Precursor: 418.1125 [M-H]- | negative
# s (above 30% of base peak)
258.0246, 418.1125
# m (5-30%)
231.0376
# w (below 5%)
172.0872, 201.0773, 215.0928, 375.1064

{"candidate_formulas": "C19H16F3N5O3 (-1.8 ppm), C27H18ClN3 (+2.0 ppm), C14H19F2N7O4S (+2.5 ppm); 95 CHNOPSFCl formulas within 5 ppm", "formula": "C19H16F3N5O3", "smiles": "O=C(Cn1nc(-c2cccnc2)n(C2CC2)c1=O)Nc1ccc(OC(F)(F)F)cc1", "instrument": "Orbitrap ID-X", "collision_energy": "NCE 20"}
